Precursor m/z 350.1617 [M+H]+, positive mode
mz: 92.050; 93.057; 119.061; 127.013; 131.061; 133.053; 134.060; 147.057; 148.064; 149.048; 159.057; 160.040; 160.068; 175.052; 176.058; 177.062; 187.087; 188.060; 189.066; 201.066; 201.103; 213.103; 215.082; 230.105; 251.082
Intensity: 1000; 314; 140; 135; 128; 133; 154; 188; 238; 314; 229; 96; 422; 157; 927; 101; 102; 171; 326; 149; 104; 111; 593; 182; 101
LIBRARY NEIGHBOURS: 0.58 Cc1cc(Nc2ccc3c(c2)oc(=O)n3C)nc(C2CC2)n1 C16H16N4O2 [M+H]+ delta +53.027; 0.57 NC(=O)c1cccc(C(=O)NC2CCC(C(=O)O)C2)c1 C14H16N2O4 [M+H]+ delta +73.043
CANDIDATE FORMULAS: C19H19N5O2 (+1.6 ppm), C16H20FN5O3 (-1.7 ppm), C13H26F3NO4S (+2.7 ppm), C10H25ClFN5O5 (+4.6 ppm); 55 CHNOPSFCl formulas within 10 ppm
FORMULA: C19H19N5O2
FRAGMENTS: 230.105 C11H12N5O+, 134.060 C8H8NO+, 92.050 C6H6N+
SMILES: c1cccc2c1N(C(=O)c1cn(Cc3ccccn3)nn1)CC(CC)O2
INSTRUMENT: Bruker timsTOF Pro 2
COLLISION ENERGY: 40 eV
CCS: 182.2
